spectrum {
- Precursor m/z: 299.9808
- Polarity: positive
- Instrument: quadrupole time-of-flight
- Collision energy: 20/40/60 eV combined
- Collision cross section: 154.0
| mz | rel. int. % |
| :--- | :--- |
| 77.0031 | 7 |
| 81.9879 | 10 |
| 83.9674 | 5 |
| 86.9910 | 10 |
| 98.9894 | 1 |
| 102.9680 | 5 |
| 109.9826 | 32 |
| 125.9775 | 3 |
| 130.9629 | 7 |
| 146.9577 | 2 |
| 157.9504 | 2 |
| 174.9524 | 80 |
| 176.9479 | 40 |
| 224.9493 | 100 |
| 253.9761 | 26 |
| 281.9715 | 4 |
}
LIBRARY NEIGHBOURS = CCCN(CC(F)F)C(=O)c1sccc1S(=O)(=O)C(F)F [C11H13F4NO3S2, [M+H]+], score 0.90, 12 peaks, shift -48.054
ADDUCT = [M+H]+
CANDIDATE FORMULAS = C8H7F2NO5S2 (+0.5 ppm), C6H8Cl2N5O3P (-2.2 ppm), C16HClF3N (-4.8 ppm), C8H11Cl2N3OS2 (+4.9 ppm), C12H7Cl2NO4 (-5.7 ppm); 50 CHNOPSFCl formulas within 10 ppm
FORMULA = C8H7F2NO5S2
NEUTRAL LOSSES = CH2O2 (formic acid (or H2O + CO)) to 253.9761, C2H5NO2 (glycine) to 224.9493
RDBE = 5
SMILES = O=C(O)CNC(=O)c1sccc1S(=O)(=O)C(F)F
